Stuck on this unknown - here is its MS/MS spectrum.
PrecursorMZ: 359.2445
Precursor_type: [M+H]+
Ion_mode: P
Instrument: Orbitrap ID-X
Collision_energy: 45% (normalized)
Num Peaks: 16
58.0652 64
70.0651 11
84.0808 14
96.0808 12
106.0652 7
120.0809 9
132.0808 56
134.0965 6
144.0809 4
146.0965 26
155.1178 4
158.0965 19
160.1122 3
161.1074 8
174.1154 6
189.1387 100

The [M+H]+ assignment implies a neutral mass of 359.2445 - 1.0073 = 358.2372 Da.
Neutral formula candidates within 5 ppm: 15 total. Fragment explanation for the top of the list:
C13H30N10S -0.9 ppm, 92%
C20H30N4O2 +1.0 ppm, 100%
C10H28F2N10O2 +2.1 ppm, 61%
Peak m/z 155.1178 is consistent with C8H15N2O+, a subformula of C20H30N4O2 but not of C13H30N10S.
C20H30N4O2 is favoured by the fragmentation data (+1.0 ppm; RDBE 8).
Fragment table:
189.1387 C12H17N2+, loss of C8H14N2O2
158.0965 C11H12N+, loss of C9H19N3O2
146.0965 C10H12N+, loss of C10H19N3O2
132.0808 C9H10N+, loss of C11H21N3O2
120.0809 C8H10N+, loss of C12H21N3O2
96.0808 C6H10N+, loss of C14H21N3O2
84.0808 C5H10N+, loss of C15H21N3O2; tetrahydropyridinium (piperidine type)
70.0651 C4H8N+, loss of C16H23N3O2
58.0652 C3H8N+, loss of C17H23N3O2
Answer: C20H30N4O2, CC(=O)NC1CCCN(C(=O)CN2CCCN(c3ccccc3)CC2)C1
